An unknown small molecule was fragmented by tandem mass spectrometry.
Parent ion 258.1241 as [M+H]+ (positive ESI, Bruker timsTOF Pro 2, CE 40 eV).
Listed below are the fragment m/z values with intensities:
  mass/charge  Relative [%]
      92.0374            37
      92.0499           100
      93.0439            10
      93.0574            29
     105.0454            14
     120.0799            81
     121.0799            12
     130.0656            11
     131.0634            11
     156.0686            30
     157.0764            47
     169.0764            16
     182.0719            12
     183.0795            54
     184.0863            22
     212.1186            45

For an [M+H]+ ion, the uncharged species has mass 258.1241 - 1.0073 = 257.1168 Da.
Formula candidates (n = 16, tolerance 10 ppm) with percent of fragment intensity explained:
C7H15N9S -1.1 ppm, 38%
C14H15N3O2 +1.5 ppm, 78%
C11H16FN3O3 -2.9 ppm, 42%
C9H16ClN7 +4.9 ppm, 36%
C7H12FN9O +7.5 ppm, 70%
C14H15N3O2 accounts for m/z 212.1186 as C13H14N3+, something the runner-up C7H12FN9O cannot do.
The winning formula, C14H15N3O2, shows a +1.5 ppm deviation and RDBE 9.
Major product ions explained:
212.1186 C13H14N3+, loss of formic acid (or H2O + CO) (CH2O2)
169.0764 C11H9N2+, loss of C3H7NO2
120.0799 C8H10N+, loss of C6H6N2O2
105.0454 C6H5N2+, loss of C8H11NO2
93.0574 C6H7N+, loss of C8H9N2O2
92.0499 C6H6N+, loss of C8H10N2O2
92.0374 C5H4N2+, loss of C9H12NO2
Give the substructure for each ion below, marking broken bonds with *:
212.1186 *c1cccc(N(CC)Cc2ccccn2)n1
105.0454 *N(*)Cc1ccccn1
93.0574 *Cc1ccccn1
92.0499 *Cc1ccccn1
Record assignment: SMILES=CCN(Cc1ccccn1)c1cccc(C(=O)O)n1; formula=C14H15N3O2
